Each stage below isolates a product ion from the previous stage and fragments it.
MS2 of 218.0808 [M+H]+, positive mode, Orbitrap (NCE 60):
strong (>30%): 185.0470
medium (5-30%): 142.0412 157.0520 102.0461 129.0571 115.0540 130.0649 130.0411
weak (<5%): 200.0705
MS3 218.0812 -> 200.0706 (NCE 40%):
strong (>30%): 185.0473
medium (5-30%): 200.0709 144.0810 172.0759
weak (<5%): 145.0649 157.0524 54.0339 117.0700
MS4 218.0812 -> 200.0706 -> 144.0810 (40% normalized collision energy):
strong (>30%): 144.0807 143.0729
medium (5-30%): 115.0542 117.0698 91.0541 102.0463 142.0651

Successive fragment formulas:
C12H12NO3+ -(H2O)-> C12H10NO2+ -(C2O2)-> C10H10N+
FORMULA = C12H11NO3
NAME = 4-(2-methoxyphenyl)-1H-pyrrole-3-carboxylic acid
SMILES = COc1ccccc1-c1c[nH]cc1C(=O)O
